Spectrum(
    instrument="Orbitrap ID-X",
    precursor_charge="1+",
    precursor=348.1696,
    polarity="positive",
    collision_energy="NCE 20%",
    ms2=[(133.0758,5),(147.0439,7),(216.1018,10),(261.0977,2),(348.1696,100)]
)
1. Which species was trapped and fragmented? [M+H]+
2. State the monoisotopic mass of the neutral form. 347.1634
3. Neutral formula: C21H21N3O2
4. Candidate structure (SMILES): CC(=O)c1ccc(C(=O)N2CCC(n3c(C)nc4ccccc43)C2)cc1
